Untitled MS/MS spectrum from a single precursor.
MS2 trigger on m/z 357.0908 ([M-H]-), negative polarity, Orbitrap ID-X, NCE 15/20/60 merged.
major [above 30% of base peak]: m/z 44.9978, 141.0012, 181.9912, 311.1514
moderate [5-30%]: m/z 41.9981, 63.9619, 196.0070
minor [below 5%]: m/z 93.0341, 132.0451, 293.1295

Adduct [M-H]- -> M = 357.0908 + 1.0073 = 358.0981 Da
Of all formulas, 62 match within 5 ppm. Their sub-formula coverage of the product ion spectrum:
C12H19N6O3PS +1.1 ppm, 80%
C13H18F4N2O3S +1.8 ppm, 80%
C18H18N2O4S -1.8 ppm, 81%
C9H20FN6O4PS -2.1 ppm, 81%
C11H15FN8O3S +2.5 ppm, 80%
Equal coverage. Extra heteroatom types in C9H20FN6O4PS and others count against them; C18H18N2O4S stands (-1.8 ppm, RDBE 11).
Fragment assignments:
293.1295 C18H17N2O2-, loss of sulfur dioxide (O2S)
196.0070 C8H6NO3S-, loss of C10H11NO
181.9912 C7H4NO3S-, loss of C11H13NO
141.0012 C6H5O2S-, loss of C12H12N2O2
63.9619 O2S-, loss of C18H17N2O2
41.9981 CNO-, loss of C17H17NO3S; cyanate
The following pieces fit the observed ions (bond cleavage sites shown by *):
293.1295 *c1ccccc1C(=O)N(*)CC(=O)NC(C)Cc1ccccc1
196.0070 *CN1C(=O)c2ccccc2S1(=O)=O
181.9912 *N1C(=O)c2ccccc2S1(=O)=O
141.0012 *c1ccccc1S(*)(=O)=O
ID: N(C(=O)CN1C(=O)c2ccccc2S1(=O)=O)C(C)Cc1ccccc1  FORMULA: C18H18N2O4S
